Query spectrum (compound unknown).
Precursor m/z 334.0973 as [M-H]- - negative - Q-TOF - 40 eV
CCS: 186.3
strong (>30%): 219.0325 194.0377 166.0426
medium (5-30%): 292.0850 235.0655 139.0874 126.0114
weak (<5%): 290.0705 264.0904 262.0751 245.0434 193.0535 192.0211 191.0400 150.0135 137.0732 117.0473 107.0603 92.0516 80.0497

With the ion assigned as [M-H]-, the free molecule has mass 334.0973 + 1.0073 = 335.1046.
Q: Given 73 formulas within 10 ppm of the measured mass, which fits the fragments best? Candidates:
C17H13F4N3 0.0 ppm, 82%
C16H18ClN3O3 +2.7 ppm, 98%
C15H18N3O4P +3.2 ppm, 97%
C14H15ClFN7 -4.7 ppm, 92%
C14H14FN5O4 +4.8 ppm, 100%
Explained-intensity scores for C16H18ClN3O3 and C14H14FN5O4 are indistinguishable; the molecular formula is C16H18ClN3O3 (+2.7 ppm, RDBE 9).
Sub-formulas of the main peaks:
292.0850 C14H15ClN3O2-, loss of ketene (C2H2O)
290.0705 C14H13ClN3O2-, loss of C2H4O
262.0751 C13H13ClN3O-, loss of C3H4O2
235.0655 C12H12ClN2O-, loss of C4H5NO2
219.0325 C11H8ClN2O-, loss of C5H9NO2
194.0377 C10H9ClNO-, loss of C6H8N2O2
166.0426 C9H9ClN-, loss of C7H8N2O3
139.0874 C7H11N2O-, loss of C9H6ClNO2
126.0114 C6H5ClN-, loss of C10H12N2O3
Here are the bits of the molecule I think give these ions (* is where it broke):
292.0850 *N1CC(NC(=O)C2CCN(c3cccc(Cl)c3)C2=O)C1
290.0705 *N1CC(NC(=O)C2CCN(c3cccc(Cl)c3)C2=O)C1
194.0377 *C1CCN(c2cccc(Cl)c2)C1=O
126.0114 *N(*)c1cccc(Cl)c1
With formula C16H18ClN3O3, the structure that explains the spectrum is CC(=O)N1CC(NC(=O)C2CCN(c3cccc(Cl)c3)C2=O)C1.
